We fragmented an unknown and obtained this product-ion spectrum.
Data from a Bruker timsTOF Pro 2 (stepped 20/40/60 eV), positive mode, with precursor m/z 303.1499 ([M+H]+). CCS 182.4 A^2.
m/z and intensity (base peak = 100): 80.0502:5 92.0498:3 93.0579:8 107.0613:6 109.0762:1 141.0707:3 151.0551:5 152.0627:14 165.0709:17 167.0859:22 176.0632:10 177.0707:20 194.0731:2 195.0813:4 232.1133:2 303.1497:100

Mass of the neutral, [M+H]+ basis: 303.1499 - 1.0073 = 302.1426 Da
10 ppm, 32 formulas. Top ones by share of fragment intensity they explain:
C20H18N2O +2.4 ppm, 100%
C10H16F2N8O +3.7 ppm, 92%
C13H15FN8 +7.5 ppm, 95%
Most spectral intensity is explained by C20H18N2O; it sits at +2.4 ppm with RDBE 13.
Main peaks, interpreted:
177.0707 C14H9+, loss of C6H10N2O
176.0632 C14H8+, loss of C6H11N2O
167.0859 C13H11+, loss of C7H8N2O
165.0709 C13H9+, loss of C7H10N2O
152.0627 C12H8+, loss of C8H11N2O
107.0613 C6H7N2+, loss of C14H12O
93.0579 C6H7N+, loss of C14H12NO
Spectrum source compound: O=C(NCc1ccncc1)C1CC1c1cccc2ccccc12, C20H18N2O.
